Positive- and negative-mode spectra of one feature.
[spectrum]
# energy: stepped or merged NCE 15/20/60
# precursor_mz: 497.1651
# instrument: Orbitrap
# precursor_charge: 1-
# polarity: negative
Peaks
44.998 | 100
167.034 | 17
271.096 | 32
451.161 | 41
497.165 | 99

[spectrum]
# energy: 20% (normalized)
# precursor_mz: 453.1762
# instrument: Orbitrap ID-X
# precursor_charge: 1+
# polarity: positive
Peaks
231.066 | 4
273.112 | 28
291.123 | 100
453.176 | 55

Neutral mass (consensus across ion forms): 452.1669 from 497.1651 as [M+HCOO]-; 452.1689 from 453.1762 as [M+H]+
{"formula": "C22H28O10", "fragments": "from the [M+HCOO]- precursor, 451.161 C22H27O10-, 271.096 C16H15O4-, 167.034 C8H7O4-, 44.998 CHO2-", "class": "Benzopyrans / 1-benzopyrans", "smiles": "COc1c2c(cc3oc(C)cc(=O)c13)OC(C(C)(C)OC1OC(CO)C(O)C(O)C1O)C2", "name": "5-O-Methylvisammioside", "main_family": "Apiaceae"}
